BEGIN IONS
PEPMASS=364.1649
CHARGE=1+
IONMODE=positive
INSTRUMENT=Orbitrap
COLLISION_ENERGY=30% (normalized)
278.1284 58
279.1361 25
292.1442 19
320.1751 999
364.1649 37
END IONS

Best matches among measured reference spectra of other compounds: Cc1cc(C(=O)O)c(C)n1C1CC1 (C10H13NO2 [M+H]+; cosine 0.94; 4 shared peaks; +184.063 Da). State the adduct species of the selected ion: [M+H]+. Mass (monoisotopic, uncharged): 363.1583. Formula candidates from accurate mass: C12H27ClFN3O6 (+1.1 ppm), C21H21N3O3 (-1.8 ppm), C14H26FN5OS2 (+3.7 ppm), C14H27ClN5O2P (-4.0 ppm), C19H20F3N3O (+4.9 ppm); 34 CHNOPSFCl formulas within 5 ppm. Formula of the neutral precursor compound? C21H21N3O3. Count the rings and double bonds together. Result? 13. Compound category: Quinoline carboxylic acids. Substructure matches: carboxylic acid, benzene ring, pyridine. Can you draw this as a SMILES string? CNc1ncc(-c2ccc3c(=O)c(C(=O)O)cn(C4CC4)c3c2C)cc1C. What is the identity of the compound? Ozenoxacin.
